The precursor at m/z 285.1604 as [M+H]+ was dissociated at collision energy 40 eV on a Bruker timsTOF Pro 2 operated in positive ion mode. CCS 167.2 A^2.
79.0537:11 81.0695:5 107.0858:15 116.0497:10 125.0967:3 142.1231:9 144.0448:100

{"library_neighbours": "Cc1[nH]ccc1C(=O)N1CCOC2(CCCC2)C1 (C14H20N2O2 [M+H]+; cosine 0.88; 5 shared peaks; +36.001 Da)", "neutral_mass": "284.1525", "formula": "C17H20N2O2", "fragments": "144.0448 C9H6NO+, 142.1231 C8H16NO+, 125.0967 C8H13O+, 116.0497 C8H6N+, 107.0858 C8H11+, 81.0695 C6H9+, 79.0537 C6H7+", "smiles": "O=C(NC1C2CCC(C2)C1CO)c1c[nH]c2ccccc12"}
